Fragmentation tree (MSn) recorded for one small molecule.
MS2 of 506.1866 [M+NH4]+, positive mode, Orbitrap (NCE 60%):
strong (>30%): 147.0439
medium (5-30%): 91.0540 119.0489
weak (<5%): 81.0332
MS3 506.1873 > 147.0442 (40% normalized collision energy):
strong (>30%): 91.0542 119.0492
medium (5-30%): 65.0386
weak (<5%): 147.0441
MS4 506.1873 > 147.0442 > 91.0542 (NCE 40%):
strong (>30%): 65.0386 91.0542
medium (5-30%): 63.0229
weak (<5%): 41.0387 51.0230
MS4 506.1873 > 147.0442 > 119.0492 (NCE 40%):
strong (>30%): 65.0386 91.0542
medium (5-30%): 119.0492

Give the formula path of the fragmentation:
C21H32NO13+ -(C12H25NO11)-> C9H7O2+ -(C2O2)-> C7H7+
C21H32NO13+ -(C12H25NO11)-> C9H7O2+ -(CO)-> C8H7O+
FORMULA	C21H28O13
CLASS	Cinnamic acids and derivatives / Hydroxycinnamic acids and derivatives
SMILES	O=C(C=Cc1ccc(O)cc1)OCC1OC(O)C(OC2OC(CO)C(O)C(O)C2O)C(O)C1O
